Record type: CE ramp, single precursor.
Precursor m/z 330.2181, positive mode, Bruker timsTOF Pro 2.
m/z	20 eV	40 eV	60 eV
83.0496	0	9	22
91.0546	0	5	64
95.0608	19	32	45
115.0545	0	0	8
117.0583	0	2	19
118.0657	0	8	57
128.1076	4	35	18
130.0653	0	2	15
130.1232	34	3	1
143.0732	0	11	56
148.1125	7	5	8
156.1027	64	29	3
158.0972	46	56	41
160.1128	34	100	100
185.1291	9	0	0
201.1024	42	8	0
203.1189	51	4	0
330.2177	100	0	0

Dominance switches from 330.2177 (C19H28N3O2+) to 160.1128 (C11H14N+) across the collision energy range.
Adduct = [M+H]+
Fragments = 203.1189 C12H15N2O+, 201.1024 C12H13N2O+, 160.1128 C11H14N+, 156.1027 C8H14NO2+, 128.1076 C7H14NO+, 118.0657 C8H8N+, 95.0608 C5H7N2+, 91.0546 C7H7+
Formula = C19H27N3O2
Smiles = C1CCC(CC(=O)NC2CCC(C(=O)Nc3ccncc3)CC2)C1
